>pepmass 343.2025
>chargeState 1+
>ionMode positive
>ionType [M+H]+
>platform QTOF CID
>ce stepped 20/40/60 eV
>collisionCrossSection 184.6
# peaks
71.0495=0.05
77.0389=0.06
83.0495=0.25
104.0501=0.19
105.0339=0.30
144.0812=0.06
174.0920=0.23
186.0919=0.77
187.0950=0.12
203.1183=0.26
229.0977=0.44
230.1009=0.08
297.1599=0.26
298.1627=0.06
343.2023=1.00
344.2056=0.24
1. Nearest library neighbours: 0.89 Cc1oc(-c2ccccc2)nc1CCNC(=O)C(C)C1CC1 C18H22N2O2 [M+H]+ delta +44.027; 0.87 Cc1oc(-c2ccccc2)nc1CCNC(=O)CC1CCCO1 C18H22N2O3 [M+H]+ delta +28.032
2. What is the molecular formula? C20H26N2O3
3. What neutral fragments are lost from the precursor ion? C2H6O (ethanol) to 297.1599
4. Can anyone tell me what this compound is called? 2-(3-ethoxycyclobutyl)-N-[2-(5-methyl-2-phenyl-1,3-oxazol-4-yl)ethyl]acetamide
5. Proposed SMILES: CCOC1CC(CC(=O)NCCc2nc(-c3ccccc3)oc2C)C1
